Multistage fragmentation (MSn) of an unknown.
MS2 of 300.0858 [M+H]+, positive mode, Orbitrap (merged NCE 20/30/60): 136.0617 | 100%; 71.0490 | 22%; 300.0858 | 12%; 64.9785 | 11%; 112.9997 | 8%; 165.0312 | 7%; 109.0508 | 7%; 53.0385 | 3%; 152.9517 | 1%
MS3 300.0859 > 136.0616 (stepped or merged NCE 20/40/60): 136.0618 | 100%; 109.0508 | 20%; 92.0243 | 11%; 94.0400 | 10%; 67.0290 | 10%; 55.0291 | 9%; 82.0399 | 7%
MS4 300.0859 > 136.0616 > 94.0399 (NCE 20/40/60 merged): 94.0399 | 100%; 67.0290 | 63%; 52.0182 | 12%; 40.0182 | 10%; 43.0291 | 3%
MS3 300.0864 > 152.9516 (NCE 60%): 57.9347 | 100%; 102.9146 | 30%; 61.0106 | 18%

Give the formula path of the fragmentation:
C10H15N5O4P+ -(C5H9O4P)-> C5H6N5+ -(CH2N2)-> C4H4N3+
Elemental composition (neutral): C10H14N5O4P
What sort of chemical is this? Organoheterocyclic compounds > Imidazopyrimidines > Purines and purine derivatives
Write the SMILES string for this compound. n1cc2ncn(CC3(OCP(=O)(O)O)CC3)c2nc1N
What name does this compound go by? Besifovir
